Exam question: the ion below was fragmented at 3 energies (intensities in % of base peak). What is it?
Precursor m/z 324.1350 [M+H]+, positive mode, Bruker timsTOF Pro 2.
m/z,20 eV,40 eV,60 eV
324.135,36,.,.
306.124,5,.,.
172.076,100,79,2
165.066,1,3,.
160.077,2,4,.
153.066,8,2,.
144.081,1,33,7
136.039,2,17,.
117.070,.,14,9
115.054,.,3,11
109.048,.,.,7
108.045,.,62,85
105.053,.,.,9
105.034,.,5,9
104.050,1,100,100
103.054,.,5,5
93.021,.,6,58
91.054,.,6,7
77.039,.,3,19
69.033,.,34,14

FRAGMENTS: 172.076 C11H10NO+, 144.081 C10H10N+, 136.039 C7H6NO2+, 108.045 C6H6NO+, 93.021 C5H3NO+, 77.039 C6H5+
FORMULA: C18H17N3O3
SMILES: COc1cccc(C(=O)NCCc2coc(-c3ccccc3)n2)n1
